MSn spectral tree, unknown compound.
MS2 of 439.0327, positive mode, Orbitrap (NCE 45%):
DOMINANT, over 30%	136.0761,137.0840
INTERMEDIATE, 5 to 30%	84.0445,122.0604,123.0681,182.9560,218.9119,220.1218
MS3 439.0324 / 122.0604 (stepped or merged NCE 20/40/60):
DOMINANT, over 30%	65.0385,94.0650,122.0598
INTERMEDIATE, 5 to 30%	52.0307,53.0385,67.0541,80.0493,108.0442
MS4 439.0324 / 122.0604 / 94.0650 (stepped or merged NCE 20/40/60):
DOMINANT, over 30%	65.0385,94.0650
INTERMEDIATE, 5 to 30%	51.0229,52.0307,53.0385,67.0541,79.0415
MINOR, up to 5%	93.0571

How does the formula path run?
C18H20BrN2O4S+, minus C11H12BrNO3S gives C7H8NO+, minus CO gives C6H8N+
- Note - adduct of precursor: [M+H]+
- Elemental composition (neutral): C18H19BrN2O4S
- What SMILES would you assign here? COc1ccc(N2CC(CNS(=O)(=O)c3ccc(Br)cc3)CC2=O)cc1
